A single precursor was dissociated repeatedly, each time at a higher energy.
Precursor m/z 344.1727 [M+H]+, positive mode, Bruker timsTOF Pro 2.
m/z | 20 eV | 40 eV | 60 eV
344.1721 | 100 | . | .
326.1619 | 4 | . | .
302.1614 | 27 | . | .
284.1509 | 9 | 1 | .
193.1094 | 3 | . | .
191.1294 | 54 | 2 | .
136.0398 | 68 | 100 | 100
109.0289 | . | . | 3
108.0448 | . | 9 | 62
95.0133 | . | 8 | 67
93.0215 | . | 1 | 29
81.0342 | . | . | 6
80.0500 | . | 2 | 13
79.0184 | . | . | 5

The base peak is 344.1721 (C17H22N5O3+) when the collision energy is low and 136.0398 (C7H6NO2+) when it is high.
Determine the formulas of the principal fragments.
302.1614 C15H20N5O2+, 191.1294 C10H15N4+, 136.0398 C7H6NO2+, 108.0448 C6H6NO+, 80.0500 C5H6N+
What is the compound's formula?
C17H21N5O3
Can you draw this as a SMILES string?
c1(C2CCCN(C(=O)c3ccc(OC)nc3)C2)n[nH]cc1NC(C)=O
